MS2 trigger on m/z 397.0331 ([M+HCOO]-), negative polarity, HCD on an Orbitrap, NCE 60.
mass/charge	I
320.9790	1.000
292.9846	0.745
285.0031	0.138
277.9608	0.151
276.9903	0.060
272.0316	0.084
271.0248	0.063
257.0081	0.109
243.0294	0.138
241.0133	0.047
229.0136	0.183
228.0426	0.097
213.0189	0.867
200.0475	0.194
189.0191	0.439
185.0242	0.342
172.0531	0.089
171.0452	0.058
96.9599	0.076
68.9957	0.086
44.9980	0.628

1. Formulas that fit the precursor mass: C16H13ClO7 (-0.2 ppm), C14H9FN2O8 (+1.7 ppm), C17H17ClO2S2 (-2.7 ppm), C12H14F2N2O4S2 (-4.0 ppm); 78 CHNOPSFCl formulas within 5 ppm
2. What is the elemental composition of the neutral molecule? C16H13ClO7
3. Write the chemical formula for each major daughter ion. 320.9790 C14H6ClO7-, 292.9846 C13H6ClO6-, 213.0189 C12H5O4-
4. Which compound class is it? Phenylpropanoids and polyketides > Isocoumarins and derivatives
5. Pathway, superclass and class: Shikimates and Phenylpropanoids; Coumarins
6. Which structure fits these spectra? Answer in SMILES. COC1=C(Cl)C(C)(O)c2c(oc(=O)c3c(O)cc(OC)cc23)C1=O
7. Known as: (1R)-2-chloro-1,7-dihydroxy-3,9-dimethoxy-1-methylbenzo[c]chromene-4,6-dione
